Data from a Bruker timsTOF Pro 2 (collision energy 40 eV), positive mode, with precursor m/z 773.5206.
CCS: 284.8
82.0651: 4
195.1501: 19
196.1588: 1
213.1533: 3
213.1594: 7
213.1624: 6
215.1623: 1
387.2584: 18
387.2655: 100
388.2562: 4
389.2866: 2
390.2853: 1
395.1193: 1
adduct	[2M+H]+
neutral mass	386.2569
formula	C23H34N2O3
fragments	387.2655 C23H35N2O3+, 213.1594 C11H21N2O2+, 195.1501 C11H19N2O+, 82.0651 C5H8N+
smiles	CC(C)C(CC(=O)N1CCC(O)(CNC(=O)C2(C)CCC2)C1)c1ccccc1
